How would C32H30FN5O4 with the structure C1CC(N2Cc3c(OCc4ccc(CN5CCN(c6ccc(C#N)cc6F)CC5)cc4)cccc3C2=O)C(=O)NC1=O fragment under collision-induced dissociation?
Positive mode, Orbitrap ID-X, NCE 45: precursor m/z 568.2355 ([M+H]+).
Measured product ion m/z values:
252.1024 100 C16H14NO2+
104.0618 93
186.0915 88 C12H12NO+
209.0964 82 C15H13O+
235.0758 62 C16H11O2+
105.0697 40 C8H9+
205.1012 32
163.0666 29 C9H8FN2+
